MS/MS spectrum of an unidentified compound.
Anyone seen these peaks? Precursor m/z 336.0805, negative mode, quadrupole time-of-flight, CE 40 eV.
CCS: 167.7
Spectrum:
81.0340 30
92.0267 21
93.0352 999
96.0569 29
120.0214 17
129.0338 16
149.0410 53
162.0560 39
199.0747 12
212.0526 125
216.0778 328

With [M-H]- as the ion type, we get M = 336.0805 + 1.0073 = 337.0878.
Elemental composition C15H13F2N3O4 (+1.1 ppm, RDBE 10), picked from 86 formulas within 10 ppm.
My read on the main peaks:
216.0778 C11H10N3O2-, loss of C4H2F2O2
212.0526 C10H8F2NO2-, loss of C5H4N2O2
162.0560 C9H8NO2-, loss of C6H4F2N2O2
149.0410 C9H6FO-, loss of C6H6FN3O3
Assign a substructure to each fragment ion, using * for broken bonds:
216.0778 *Cn1ccc(NC(=O)c2ccc(O*)cc2)n1
212.0526 *NC(=O)c1ccc(OC2CC2(F)F)cc1
The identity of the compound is O=C(O)Cn1ccc(NC(=O)c2ccc(OC3CC3(F)F)cc2)n1, formula C15H13F2N3O4.
